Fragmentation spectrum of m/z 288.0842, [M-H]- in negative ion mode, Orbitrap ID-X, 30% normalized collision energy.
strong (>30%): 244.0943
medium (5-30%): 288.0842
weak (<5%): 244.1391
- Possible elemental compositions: C6H11F4N7O2 (+1.5 ppm), C9H13F2N7S (-2.2 ppm), C19H15NS (-3.6 ppm), C13H14F3NO3 (-3.8 ppm), C19H12FNO (+4.1 ppm); 23 CHNOPSFCl formulas within 5 ppm
- Which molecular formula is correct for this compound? C13H14F3NO3
- Structure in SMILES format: O=C(O)c1ccc(CN2CCOCC2)c(C(F)(F)F)c1
